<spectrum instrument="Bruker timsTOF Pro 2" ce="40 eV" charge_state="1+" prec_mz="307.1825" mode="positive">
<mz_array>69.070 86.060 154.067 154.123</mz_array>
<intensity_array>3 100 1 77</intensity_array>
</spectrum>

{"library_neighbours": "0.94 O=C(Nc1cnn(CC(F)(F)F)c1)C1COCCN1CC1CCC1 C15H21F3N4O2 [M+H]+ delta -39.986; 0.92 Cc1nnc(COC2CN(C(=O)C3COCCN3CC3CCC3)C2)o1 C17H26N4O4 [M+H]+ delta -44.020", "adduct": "[M+H]+", "neutral_mass": "306.1744", "candidate_formulas": "C17H23FN2O2 (+2.8 ppm), C16H28ClFO2 (-3.1 ppm), C12H23F5N2O (+7.1 ppm), C10H20F2N8O (+7.9 ppm), C12H21F3N6 (-9.0 ppm); 19 CHNOPSFCl formulas within 10 ppm", "formula": "C17H23FN2O2", "rdbe": "7", "smiles": "c1(F)cc(NC(=O)C2COCCN2C2CCCC2)ccc1C"}
